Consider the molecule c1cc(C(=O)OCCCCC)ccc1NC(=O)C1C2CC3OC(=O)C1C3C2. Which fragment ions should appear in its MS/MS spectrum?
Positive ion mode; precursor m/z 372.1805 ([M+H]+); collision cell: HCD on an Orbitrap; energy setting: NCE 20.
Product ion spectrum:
MZ,height %,assignment
93.0697,35,C7H9+
120.0442,67,C7H6NO+
138.0548,55,C7H8NO2+
183.0652,54,
208.1333,100,C12H18NO2+
233.0959,3,
284.0926,6,C16H14NO4+
288.1234,4,C16H18NO4+
302.1028,46,C16H16NO5+
306.1339,6,
354.1702,8,C21H24NO4+
372.1808,12,C21H26NO5+
